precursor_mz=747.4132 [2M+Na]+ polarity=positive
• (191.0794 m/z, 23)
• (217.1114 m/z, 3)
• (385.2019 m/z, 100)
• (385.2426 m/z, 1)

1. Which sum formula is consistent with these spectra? C19H27FN4O2
2. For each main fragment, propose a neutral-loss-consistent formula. 191.0794 C8H12N2NaO2+
3. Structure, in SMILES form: CC(=O)N1CCC(NC(=O)N2CCN(c3ccccc3F)CC2C)CC1
4. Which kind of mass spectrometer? Bruker timsTOF Pro 2
5. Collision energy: 60 eV
6. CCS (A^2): 268.9
